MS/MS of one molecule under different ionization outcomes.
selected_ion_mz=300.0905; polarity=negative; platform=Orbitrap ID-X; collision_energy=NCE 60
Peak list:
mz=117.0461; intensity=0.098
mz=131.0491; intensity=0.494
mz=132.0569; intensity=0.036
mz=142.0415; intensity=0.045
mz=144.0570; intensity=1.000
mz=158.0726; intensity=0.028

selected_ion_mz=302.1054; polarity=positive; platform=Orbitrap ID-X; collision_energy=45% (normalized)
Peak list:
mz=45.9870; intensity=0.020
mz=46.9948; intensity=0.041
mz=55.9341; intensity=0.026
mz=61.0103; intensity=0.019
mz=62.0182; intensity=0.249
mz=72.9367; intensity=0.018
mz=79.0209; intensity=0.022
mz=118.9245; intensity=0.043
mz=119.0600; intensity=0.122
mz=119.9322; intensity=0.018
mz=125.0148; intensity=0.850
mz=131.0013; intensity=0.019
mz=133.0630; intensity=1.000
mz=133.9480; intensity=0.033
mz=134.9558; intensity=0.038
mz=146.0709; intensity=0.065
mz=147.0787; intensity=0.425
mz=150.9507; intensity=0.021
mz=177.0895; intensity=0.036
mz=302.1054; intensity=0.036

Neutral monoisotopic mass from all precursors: 301.0978 from 300.0905 as [M-H]-, 301.0981 from 302.1054 as [M+H]+.
FORMULA: C16H16ClN3O
FRAGMENTS: from the [M+H]+ precursor, 147.0787 C8H9N3+, 146.0709 C8H8N3+, 133.0630 C7H7N3+, 125.0148 C7H6Cl+, 119.0600 C7H7N2+
SMILES: OCCNc1nc2ccccc2n1Cc1cccc(Cl)c1
